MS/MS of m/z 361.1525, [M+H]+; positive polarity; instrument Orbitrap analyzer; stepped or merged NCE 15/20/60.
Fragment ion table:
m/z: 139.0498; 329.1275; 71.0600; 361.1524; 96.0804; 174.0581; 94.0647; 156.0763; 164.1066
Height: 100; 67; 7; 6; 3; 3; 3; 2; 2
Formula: C14H24N4O5S. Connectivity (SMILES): COc1nn(C)cc1C(=O)NCC1(OC)CCN(S(C)(=O)=O)CC1.
